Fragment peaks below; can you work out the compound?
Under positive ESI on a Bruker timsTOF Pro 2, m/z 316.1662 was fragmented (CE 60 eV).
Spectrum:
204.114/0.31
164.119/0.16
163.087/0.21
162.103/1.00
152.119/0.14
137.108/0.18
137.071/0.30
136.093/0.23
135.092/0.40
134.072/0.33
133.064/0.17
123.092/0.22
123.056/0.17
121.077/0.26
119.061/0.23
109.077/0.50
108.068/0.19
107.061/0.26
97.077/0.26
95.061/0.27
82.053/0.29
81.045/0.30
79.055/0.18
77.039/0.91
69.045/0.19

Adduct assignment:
[M+H]+
Formula:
C17H21N3O3
Write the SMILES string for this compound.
CCn1ccnc1C1OCCC1NC(=O)COc1ccccc1
